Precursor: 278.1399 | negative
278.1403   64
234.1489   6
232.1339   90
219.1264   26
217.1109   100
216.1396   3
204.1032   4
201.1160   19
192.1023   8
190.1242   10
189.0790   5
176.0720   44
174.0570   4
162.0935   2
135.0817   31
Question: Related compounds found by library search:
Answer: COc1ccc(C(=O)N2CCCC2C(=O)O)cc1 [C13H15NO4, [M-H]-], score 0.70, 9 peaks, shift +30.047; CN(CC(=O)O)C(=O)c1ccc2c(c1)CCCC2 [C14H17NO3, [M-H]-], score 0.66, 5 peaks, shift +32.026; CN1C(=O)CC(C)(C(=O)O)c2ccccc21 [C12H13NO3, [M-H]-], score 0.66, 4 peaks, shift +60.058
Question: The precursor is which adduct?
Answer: [M-H]-
Question: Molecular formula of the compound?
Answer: C15H21NO4
Question: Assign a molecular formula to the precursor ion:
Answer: C15H20NO4-
Question: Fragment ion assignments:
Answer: 232.1339 C14H18NO2-; 219.1264 C13H17NO2-; 217.1109 C13H15NO2-; 201.1160 C13H15NO-; 192.1023 C11H14NO2-; 190.1242 C12H16NO-; 176.0720 C10H10NO2-; 135.0817 C9H11O-
Question: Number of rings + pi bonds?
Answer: 6
Question: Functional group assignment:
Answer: carboxylic acid, amide, methoxy, benzene ring
Question: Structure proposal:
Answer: CCCN(CC(=O)O)C(=O)c1cc(C)c(OC)c(C)c1
Question: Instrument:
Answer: Bruker timsTOF Pro 2
Question: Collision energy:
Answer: 20 eV
Question: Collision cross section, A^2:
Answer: 174.2
